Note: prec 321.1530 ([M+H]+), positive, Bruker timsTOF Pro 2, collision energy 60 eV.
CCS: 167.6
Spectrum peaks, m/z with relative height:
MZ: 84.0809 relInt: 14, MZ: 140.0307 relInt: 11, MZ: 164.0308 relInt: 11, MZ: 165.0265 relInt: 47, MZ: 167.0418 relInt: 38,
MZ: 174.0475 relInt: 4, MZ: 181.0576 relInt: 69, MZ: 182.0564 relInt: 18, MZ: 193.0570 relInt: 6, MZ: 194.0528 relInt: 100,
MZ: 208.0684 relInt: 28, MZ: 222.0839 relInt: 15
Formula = C16H18F2N4O
Smiles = CCC(=O)N1CCCN(c2ncnc3cc(F)c(F)cc23)CC1
